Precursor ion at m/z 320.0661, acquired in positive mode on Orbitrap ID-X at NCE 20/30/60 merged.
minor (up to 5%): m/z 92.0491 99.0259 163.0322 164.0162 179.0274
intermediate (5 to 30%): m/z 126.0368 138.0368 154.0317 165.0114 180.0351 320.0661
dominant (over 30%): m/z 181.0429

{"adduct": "[M+H]+", "neutral_mass": "319.0591", "precursor_ion": "C15H12F2N3OS+", "fragments": "181.0429 C8H9N2OS+; 180.0351 C8H8N2OS+; 179.0274 C8H7N2OS+; 165.0114 C7H5N2OS+", "formula": "C15H11F2N3OS", "rdbe": "11", "groups": "benzene ring, thiophene, pyrimidine, aryl fluoride", "smiles": "c12c(C)c(C)sc1ncn(N=Cc1c(F)cccc1F)c2=O"}
